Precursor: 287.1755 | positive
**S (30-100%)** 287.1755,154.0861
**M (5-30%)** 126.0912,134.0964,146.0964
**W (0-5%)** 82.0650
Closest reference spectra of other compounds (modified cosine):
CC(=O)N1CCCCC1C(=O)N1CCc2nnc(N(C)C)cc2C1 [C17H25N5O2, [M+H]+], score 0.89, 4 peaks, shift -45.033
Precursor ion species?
[M+H]+
Formula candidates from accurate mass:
C17H22N2O2 (+0.3 ppm), C9H24ClFN6O (-0.7 ppm), C7H20F2N8O2 (+1.7 ppm), C12H23ClN6 (+3.3 ppm), C12H22F4N2O (+4.9 ppm); 10 CHNOPSFCl formulas within 5 ppm
Which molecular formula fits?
C17H22N2O2
Fragment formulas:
154.0861 C8H12NO2+, 146.0964 C10H12N+, 134.0964 C9H12N+, 126.0912 C7H12NO+
Putative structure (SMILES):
O=C(N1CCc2ccccc2C1)C12CNCC1CCOC2
MS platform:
Orbitrap ID-X
Collision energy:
20% (normalized)
